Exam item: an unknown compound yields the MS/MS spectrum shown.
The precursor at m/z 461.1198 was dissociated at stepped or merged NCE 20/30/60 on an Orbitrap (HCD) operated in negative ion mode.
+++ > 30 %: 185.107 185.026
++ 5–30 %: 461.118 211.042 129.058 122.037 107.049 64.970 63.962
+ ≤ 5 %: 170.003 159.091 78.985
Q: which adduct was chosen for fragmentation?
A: [M-H]-
Q: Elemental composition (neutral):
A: C22H26N2O5S2
Q: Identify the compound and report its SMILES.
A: COc1ccc(S(=O)(=O)C2CS(=O)(=O)CC2NCCc2c[nH]c3ccccc23)cc1C
